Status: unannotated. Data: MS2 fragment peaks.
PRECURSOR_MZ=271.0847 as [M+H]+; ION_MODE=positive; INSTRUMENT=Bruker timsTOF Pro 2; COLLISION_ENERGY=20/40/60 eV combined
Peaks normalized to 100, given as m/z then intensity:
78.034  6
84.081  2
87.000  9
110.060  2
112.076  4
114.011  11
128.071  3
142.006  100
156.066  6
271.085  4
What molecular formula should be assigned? C12H15ClN2O3
What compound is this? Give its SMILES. Cn1cc(Cl)cc1C(=O)N1CCC(C(=O)O)CC1
